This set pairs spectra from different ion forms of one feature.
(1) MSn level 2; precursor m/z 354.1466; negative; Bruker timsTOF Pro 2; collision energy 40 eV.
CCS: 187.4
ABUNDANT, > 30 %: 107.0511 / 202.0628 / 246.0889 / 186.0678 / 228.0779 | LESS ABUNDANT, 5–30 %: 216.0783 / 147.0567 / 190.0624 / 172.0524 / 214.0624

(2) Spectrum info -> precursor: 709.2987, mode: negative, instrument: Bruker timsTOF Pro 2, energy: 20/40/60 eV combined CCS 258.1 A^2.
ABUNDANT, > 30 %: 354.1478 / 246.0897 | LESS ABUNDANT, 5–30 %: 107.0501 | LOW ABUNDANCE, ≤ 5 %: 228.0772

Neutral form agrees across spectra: 355.1539 from 354.1466 as [M-H]-, 355.1530 from 709.2987 as [2M-H]-.
1. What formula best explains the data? C19H21N3O4
2. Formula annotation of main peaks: from the [2M-H]- precursor, 354.1478 C19H20N3O4-; 246.0897 C12H12N3O3-; 107.0501 C7H7O-
3. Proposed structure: c1ccc(OCC(O)CNC(=O)c2ccc3c(c2)[nH]c(=O)n3C)cc1C
